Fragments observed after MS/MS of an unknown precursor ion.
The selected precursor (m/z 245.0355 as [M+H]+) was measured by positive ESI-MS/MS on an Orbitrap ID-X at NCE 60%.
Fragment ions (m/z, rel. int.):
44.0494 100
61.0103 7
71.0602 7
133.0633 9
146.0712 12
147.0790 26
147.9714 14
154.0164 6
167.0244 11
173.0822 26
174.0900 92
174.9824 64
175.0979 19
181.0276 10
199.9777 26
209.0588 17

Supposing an [M+H]+ ion, M works out to 245.0355 - 1.0073 = 244.0282 Da.
16 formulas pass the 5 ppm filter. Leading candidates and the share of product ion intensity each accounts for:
C10H7F3N2S +0.1 ppm, 46%
C9H10Cl2N4 -0.1 ppm, 93%
C6H13ClN2O4S -1.0 ppm, 54%
C5H11ClFN4O2P -4.1 ppm, 40%
Only C9H10Cl2N4 explains m/z 174.0900, assigning it to C9H10N4+; C6H13ClN2O4S does not.
Fragments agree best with C9H10Cl2N4, which has 6 rings plus double bonds and a -0.1 ppm error.
Product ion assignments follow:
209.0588 C9H10ClN4+, loss of hydrogen chloride (ClH)
199.9777 C7H4Cl2N3+, loss of C2H7N
175.0979 C9H11N4+, loss of Cl2
174.9824 C6H5Cl2N2+, loss of C3H6N2
174.0900 C9H10N4+, loss of Cl2H
173.0822 C9H9N4+, loss of Cl2H2
147.0790 C8H9N3+, loss of CH2Cl2N
146.0712 C8H8N3+, loss of CH3Cl2N
44.0494 C2H6N+, loss of C7H5Cl2N3
Fragment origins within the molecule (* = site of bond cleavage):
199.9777 *N=C(*)Nc1c(Cl)cc(N)cc1Cl
175.0979 *c1cc(N)cc(*)c1NC1=NCCN1
174.9824 *Nc1c(Cl)cc(N)cc1Cl
174.0900 *c1cc(N)cc(*)c1NC1=NCCN1
Top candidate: apraclonidine, C9H10Cl2N4, SMILES Nc1cc(Cl)c(NC2=NCCN2)c(Cl)c1
